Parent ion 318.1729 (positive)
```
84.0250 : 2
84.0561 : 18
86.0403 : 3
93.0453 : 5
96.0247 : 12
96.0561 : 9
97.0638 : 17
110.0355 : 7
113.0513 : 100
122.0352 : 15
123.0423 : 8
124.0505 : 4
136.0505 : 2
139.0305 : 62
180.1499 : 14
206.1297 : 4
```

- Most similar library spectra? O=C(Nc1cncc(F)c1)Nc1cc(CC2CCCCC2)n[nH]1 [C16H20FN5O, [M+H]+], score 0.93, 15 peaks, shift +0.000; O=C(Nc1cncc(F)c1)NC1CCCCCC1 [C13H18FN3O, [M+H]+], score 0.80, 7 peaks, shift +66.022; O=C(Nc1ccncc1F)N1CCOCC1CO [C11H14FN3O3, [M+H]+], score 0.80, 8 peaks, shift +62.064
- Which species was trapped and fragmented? [M+H]+
- Candidate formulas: C16H20FN5O (+1.4 ppm), C11H26F2N3O3P (-7.4 ppm), C9H25FN5O4P (+8.8 ppm), C16H25F2NOS (+9.9 ppm); 25 CHNOPSFCl formulas within 10 ppm
- Which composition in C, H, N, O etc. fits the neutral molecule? C16H20FN5O
- Any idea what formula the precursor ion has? C16H21FN5O+
- Note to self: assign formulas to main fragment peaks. 139.0305 C6H4FN2O+, 113.0513 C5H6FN2+, 84.0561 C3H6N3+
- What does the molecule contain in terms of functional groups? urea; pyridine; pyrazole; aryl fluoride
- Which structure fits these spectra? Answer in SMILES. O=C(Nc1cc(CC2CCCCC2)n[nH]1)Nc1ccncc1F
- Compound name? 3-[3-(cyclohexylmethyl)-1H-pyrazol-5-yl]-1-(3-fluoropyridin-4-yl)urea
- Which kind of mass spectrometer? Bruker timsTOF Pro 2
- Which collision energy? 60 eV
- CCS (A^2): 185.3
